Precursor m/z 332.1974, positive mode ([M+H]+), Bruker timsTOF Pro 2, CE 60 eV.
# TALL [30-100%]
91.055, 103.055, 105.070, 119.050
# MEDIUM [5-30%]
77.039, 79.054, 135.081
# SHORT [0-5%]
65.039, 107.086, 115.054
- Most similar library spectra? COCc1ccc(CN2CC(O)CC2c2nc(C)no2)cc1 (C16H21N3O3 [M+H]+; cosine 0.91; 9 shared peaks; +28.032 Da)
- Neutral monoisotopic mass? 331.1896
- Formula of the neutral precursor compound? C18H25N3O3
- Formula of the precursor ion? C18H26N3O3+
- Main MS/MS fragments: 119.050 C8H7O+, 105.070 C8H9+, 91.055 C7H7+
- Can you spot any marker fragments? 91.055 = benzyl/tropylium; 77.039 = phenyl
- Can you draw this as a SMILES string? c1(CNC2COCC2Oc2cnn(CC)c2)ccc(COC)cc1
